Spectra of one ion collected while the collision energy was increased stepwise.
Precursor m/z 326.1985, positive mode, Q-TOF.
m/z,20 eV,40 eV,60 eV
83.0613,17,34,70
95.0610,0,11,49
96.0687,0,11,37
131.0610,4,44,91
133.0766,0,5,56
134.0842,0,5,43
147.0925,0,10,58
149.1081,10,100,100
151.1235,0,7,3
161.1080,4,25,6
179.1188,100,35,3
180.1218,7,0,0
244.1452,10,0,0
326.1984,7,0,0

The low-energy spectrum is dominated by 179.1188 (C10H15N2O+), the high-energy spectrum by 149.1081 (C9H13N2+).
Question: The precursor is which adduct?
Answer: [M+H]+
Question: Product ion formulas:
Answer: 244.1452 C14H18N3O+, 179.1188 C10H15N2O+, 161.1080 C10H13N2+, 149.1081 C9H13N2+, 147.0925 C9H11N2+, 134.0842 C8H10N2+, 133.0766 C8H9N2+, 131.0610 C8H7N2+
Question: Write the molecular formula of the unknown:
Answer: C18H23N5O
Question: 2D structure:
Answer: Cn1ccnc1C(NCc1ccc2cn[nH]c2c1)C1CCOCC1
